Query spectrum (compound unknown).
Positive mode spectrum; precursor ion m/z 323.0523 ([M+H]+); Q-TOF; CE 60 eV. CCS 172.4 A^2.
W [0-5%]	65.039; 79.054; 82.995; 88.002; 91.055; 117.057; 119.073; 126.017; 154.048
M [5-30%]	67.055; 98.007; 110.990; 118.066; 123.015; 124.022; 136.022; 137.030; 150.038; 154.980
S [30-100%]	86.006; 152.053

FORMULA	C14H14N2O3S2
SMILES	O=C(O)c1ccc(C(=O)NC2(c3nccs3)CCCC2)s1
